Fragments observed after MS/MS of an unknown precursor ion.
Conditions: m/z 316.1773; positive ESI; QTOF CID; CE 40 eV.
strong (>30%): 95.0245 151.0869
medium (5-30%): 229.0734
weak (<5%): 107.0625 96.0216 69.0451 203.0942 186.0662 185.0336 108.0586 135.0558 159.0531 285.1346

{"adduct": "[M+H]+", "precursor_ion": "C16H22N5O2+", "fragments": "229.0734 C11H9N4O2+, 151.0869 C8H11N2O+, 95.0245 C4H3N2O+", "formula": "C16H21N5O2", "name": "N-{4-[(methylcarbamoyl)amino]phenyl}-1-(2-methylpropyl)-1H-pyrazole-4-carboxamide", "smiles": "CNC(=O)Nc1ccc(NC(=O)c2cnn(CC(C)C)c2)cc1"}
